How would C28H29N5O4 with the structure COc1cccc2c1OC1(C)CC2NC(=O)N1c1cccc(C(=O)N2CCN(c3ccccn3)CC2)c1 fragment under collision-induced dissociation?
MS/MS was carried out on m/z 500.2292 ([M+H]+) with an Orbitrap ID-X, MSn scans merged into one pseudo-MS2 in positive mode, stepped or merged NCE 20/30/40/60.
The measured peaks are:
{"mz": [78.0464, 89.0386, 103.0542, 104.0621, 117.0573, 131.0492, 132.0570, 132.0808, 144.0445, 160.0520, 160.0758, 175.0755, 178.0502, 294.1127, 323.1870, 500.2296],
 "RelativeIntensity": [14, 4, 12, 7, 14, 4, 51, 9, 7, 52, 34, 100, 4, 6, 17, 7]}
